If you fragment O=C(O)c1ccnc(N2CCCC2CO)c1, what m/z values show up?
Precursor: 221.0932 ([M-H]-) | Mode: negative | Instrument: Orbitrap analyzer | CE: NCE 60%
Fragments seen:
mz:93.0452 ab:100; mz:94.0292 ab:37; mz:107.0609 ab:41; mz:119.0609 ab:26
